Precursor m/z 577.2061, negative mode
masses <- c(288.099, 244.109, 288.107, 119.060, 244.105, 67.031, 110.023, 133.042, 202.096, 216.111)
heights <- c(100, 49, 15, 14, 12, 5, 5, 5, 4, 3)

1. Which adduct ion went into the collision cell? [2M-H]-
2. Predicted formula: C14H15N3O4
3. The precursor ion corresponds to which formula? C28H29N6O8-
4. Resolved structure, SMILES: C1CCN(C(=O)c2ccco2)CC1n1cc(C(=O)O)cn1
5. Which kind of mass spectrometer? Bruker timsTOF Pro 2
6. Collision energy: 40 eV
7. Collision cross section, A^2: 239.3
